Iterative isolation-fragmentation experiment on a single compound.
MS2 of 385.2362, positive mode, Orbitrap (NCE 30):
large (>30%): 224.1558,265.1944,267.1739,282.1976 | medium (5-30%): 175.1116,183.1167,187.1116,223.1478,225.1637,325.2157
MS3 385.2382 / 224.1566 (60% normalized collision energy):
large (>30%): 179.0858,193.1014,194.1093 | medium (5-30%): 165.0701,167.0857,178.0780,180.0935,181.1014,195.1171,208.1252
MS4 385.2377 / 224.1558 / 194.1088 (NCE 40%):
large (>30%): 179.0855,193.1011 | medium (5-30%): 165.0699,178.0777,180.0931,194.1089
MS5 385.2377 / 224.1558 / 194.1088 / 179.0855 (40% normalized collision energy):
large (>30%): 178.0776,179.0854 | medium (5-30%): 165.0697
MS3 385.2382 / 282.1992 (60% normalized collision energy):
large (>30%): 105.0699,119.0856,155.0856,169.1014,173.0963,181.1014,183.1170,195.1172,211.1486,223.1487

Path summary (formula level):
C24H33O4+, minus C7H13O4 gives C17H20+, minus C2H6 gives C15H14+, minus CH3 gives C14H11+
C24H33O4+, minus C4H7O3 gives C20H26O+
- Which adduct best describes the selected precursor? [M+H]+
- Formula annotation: C24H32O4
- Any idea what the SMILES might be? CC(=O)OC1(C(C)=O)CCC2C3C=C(C)C4=CC(=O)CCC4(C)C3CCC21C
- Record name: Megestrol acetate
